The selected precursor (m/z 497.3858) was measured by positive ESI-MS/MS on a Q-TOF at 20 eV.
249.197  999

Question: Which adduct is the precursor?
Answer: [2M+H]+
Question: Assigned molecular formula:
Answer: C15H24N2O
